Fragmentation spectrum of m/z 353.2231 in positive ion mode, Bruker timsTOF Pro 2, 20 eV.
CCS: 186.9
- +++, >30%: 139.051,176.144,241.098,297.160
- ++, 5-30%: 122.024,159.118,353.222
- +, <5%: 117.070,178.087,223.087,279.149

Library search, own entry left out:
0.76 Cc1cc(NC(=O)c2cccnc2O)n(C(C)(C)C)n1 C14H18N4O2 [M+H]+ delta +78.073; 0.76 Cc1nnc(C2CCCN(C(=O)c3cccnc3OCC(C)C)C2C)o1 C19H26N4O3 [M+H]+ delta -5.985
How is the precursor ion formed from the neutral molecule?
[M+H]+
Formula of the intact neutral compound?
C22H28N2O2
Neutral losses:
C4H8 (butene) to 297.160
Resolved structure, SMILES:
CC(C)(C)n1cccc(C(=O)NC2(Cc3ccccc3)CC2(C)C)c1=O
